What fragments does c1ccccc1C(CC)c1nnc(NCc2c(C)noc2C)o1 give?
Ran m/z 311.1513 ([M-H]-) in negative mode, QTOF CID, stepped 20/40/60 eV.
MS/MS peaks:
Large: 202.099 | Medium: 201.091; 150.068
CCS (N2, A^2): 183.7
